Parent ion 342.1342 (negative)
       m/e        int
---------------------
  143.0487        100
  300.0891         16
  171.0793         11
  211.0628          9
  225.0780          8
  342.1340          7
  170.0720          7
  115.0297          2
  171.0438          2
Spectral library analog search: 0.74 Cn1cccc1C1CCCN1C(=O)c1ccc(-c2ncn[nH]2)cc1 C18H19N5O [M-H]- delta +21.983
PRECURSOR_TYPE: [M-H]-
Formulas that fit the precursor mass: C20H17N5O (-5.3 ppm), C10H26N5O4PS (-8.3 ppm), C20H19F2NO2 (+9.0 ppm); 53 CHNOPSFCl formulas within 10 ppm
Anyone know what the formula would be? C20H17N5O
SMILES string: C=CCN(Cc1cccc(C#N)c1)C(=O)c1ccc(-c2ncn[nH]2)cc1
Instrument: Bruker timsTOF Pro 2
CE: 40 eV
CCS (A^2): 204.8
